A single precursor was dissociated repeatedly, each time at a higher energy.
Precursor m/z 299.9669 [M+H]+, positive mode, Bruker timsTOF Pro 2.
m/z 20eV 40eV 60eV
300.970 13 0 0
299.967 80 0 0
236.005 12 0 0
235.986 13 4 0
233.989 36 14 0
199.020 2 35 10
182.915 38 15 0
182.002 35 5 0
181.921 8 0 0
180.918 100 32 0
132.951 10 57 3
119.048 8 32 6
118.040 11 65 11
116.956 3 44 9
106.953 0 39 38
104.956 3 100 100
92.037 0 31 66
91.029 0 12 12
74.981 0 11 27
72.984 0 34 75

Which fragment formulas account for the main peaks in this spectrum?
182.002 C6H4N3O2S+; 180.918 C4H2ClO2S2+; 118.040 C6H4N3+; 116.956 C4H2ClS+; 92.037 C5H4N2+; 91.029 C5H3N2+
Proposed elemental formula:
C10H6ClN3O2S2
Q: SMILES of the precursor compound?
N#Cc1ccnc(NS(=O)(=O)c2ccc(Cl)s2)c1
